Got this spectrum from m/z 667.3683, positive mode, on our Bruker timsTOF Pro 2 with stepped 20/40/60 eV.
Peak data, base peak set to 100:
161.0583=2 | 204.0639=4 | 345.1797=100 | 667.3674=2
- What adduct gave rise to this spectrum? [2M+Na]+
- What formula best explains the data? C17H26N2O4
- Formula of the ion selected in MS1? C34H52N4NaO8+
- Which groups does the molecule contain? methoxy, urea, furan
- 2D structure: COCC(NC(=O)N1CCCOC2CCCC21)c1ccc(C)o1
